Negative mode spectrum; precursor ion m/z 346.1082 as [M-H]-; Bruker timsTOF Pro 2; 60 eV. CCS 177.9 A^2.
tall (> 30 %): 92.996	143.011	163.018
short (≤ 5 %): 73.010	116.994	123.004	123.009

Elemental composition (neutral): C16H17F4NO3
Substructures: carboxylic acid, amide, benzene ring, trifluoromethyl, aryl fluoride
Annotation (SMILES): O=C(O)CC1CCCN(C(=O)c2cc(F)cc(C(F)(F)F)c2)CC1
